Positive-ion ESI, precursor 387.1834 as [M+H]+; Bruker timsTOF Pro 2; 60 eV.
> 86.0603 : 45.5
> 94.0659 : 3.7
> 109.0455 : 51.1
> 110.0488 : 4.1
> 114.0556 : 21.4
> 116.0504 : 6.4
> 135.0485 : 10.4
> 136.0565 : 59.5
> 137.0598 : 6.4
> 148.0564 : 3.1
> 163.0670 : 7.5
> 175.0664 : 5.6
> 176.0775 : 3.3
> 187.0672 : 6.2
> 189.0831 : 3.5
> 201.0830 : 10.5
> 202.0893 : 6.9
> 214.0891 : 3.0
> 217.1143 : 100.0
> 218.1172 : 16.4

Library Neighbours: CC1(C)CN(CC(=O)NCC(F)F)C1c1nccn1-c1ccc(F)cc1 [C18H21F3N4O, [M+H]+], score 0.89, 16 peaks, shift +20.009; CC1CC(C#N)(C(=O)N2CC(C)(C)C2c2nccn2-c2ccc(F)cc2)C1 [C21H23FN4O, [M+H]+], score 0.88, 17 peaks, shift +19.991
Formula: C20H23FN4O3
Fragments: 217.1143 C13H14FN2+, 201.0830 C12H10FN2+, 114.0556 C5H8NO2+, 109.0455 C7H6F+, 86.0603 C4H8NO+
Smiles: CC1(C)CN(C(=O)CN2CCOCC2=O)C1c1nccn1-c1ccc(F)cc1
